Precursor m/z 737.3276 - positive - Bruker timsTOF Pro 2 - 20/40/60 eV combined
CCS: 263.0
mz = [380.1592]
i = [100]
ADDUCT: [2M+Na]+
NEUTRAL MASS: 357.1689
FORMULA: C19H23N3O4
FRAGMENTS: 380.1592 C19H23N3NaO4+
